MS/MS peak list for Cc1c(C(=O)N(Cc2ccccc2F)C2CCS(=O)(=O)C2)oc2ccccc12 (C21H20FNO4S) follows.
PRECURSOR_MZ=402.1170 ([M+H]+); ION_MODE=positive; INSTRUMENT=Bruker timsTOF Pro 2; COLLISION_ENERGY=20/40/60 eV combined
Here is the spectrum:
HIGH [30-100%] at m/z 109.0456, 159.0449, 241.1025.
MID [5-30%] at m/z 103.0547.
LOW [0-5%] at m/z 83.0298, 131.0502, 162.0226, 213.1081.
Ion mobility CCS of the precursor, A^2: 191.1
